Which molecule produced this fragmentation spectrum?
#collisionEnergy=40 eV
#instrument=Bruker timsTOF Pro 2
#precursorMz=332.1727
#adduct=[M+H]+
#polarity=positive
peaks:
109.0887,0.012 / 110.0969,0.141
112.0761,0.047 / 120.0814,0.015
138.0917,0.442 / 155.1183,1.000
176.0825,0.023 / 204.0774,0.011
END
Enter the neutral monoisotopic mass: 331.1644
Predicted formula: C16H21N5O3
Groups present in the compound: amide, tertiary amine, benzene ring, piperidine, imidazole
Predicted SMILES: CC(C(=O)Nc1ccc2[nH]c(=O)[nH]c2c1)N1CCC(C(N)=O)CC1
Compound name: 1-{1-[(2-oxo-2,3-dihydro-1H-1,3-benzodiazol-5-yl)carbamoyl]ethyl}piperidine-4-carboxamide
